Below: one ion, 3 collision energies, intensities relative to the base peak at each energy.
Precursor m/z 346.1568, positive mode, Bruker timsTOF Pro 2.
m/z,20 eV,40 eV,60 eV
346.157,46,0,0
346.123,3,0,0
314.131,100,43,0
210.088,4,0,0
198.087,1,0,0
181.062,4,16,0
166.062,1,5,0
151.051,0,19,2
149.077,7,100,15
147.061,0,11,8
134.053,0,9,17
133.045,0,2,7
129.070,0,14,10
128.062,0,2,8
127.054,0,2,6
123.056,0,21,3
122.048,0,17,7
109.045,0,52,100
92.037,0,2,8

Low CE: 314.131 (C17H17FN3O2+) most intense. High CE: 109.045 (C7H6F+) most intense.
1. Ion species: [M+H]+
2. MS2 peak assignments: 314.131 C17H17FN3O2+, 181.062 C8H9N2O3+, 149.077 C10H10F+, 147.061 C10H8F+, 134.053 C9H7F+, 129.070 C10H9+, 123.056 C6H7N2O+, 109.045 C7H6F+
3. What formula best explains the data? C18H20FN3O3
4. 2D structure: c1cc(F)cc(C2CCCN2C(=O)c2ccc(=O)n(CCOC)n2)c1
